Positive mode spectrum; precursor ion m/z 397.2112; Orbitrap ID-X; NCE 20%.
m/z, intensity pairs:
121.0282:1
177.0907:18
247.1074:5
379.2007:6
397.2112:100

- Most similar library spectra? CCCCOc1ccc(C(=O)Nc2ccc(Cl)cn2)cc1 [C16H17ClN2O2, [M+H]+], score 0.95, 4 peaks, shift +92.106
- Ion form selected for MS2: [M+H]+
- Based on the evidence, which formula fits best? C23H28N2O4
- MS2 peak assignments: 379.2007 C23H27N2O3+; 247.1074 C13H15N2O3+; 177.0907 C11H13O2+
- Neutral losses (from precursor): H2O (water) to 379.2007
- Predicted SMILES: CCCCOc1ccc(C(=O)Nc2ccc(OC)c(N3CCCCC3=O)c2)cc1
